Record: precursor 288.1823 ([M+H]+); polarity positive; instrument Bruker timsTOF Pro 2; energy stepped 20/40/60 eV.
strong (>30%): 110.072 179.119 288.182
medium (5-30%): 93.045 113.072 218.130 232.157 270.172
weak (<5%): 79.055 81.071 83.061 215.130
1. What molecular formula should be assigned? C15H21N5O
2. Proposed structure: CCc1nnc(CC2CCC(Nc3ncc(C)cn3)C2)o1
3. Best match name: N-[(1S,3R)-3-[(5-ethyl-1,3,4-oxadiazol-2-yl)methyl]cyclopentyl]-5-methylpyrimidin-2-amine
